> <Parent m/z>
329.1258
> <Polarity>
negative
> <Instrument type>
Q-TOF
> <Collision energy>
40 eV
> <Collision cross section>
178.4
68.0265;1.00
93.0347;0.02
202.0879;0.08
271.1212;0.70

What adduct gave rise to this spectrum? [M-H]-
State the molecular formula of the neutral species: C16H18N4O4
Give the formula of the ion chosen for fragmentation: C16H17N4O4-
Product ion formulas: 271.1212 C14H15N4O2-, 202.0879 C12H12NO2-, 68.0265 C2H2N3-
Canonical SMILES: O=C(O)COc1ccc(C(=O)N2CCCC2Cn2cncn2)cc1
Name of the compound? 2-(4-{2-[(1H-1,2,4-triazol-1-yl)methyl]pyrrolidine-1-carbonyl}phenoxy)acetic acid
